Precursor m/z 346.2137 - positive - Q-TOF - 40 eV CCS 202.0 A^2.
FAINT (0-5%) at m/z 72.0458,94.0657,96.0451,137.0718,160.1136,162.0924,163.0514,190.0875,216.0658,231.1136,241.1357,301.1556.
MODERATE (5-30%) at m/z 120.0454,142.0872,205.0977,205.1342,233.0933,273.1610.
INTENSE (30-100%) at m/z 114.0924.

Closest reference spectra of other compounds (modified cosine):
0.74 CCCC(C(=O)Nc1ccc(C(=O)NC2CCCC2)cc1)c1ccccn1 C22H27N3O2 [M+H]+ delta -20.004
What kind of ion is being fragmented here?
[M+H]+
Which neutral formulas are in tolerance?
C12H27N9OS (+1.4 ppm), C19H27N3O3 (+3.4 ppm), C19H27F4N (-4.5 ppm), C9H25F2N9O3 (+4.6 ppm), C13H28N7O2P (+6.4 ppm); 26 CHNOPSFCl formulas within 10 ppm
Anyone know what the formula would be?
C19H27N3O3
Product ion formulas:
273.1610 C16H21N2O2+, 205.0977 C11H13N2O2+, 142.0872 C7H12NO2+, 120.0454 C7H6NO+, 114.0924 C6H12NO+
Translate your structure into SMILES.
CCNC(=O)CCCC(=O)Nc1ccc(C(=O)NC2CCCC2)cc1
